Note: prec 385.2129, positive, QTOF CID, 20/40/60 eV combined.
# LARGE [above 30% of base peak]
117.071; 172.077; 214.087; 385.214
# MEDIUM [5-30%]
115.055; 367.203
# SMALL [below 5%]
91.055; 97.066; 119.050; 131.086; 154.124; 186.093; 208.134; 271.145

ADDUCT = [M+H]+
NEUTRAL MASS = 384.2049
PRECURSOR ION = C22H29N2O4+
NEUTRAL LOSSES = H2O (water) to 367.203
FORMULA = C22H28N2O4
RDBE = 10
SMILES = Cc1ccc(-c2cnc(CCC(=O)N3CC(C)OC4(CCOCC4)C3)o2)cc1
